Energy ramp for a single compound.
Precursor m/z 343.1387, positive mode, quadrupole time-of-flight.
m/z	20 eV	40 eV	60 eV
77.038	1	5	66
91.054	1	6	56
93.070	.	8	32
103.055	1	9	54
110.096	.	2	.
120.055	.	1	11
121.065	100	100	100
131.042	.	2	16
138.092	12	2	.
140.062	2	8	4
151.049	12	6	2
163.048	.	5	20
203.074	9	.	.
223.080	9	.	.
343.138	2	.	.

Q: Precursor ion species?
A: [M+H]+
Q: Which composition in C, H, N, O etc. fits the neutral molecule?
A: C15H17F3N4O2
Q: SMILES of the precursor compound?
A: Cn1cc(CNC(=O)NC2CCCc3occc32)c(C(F)(F)F)n1
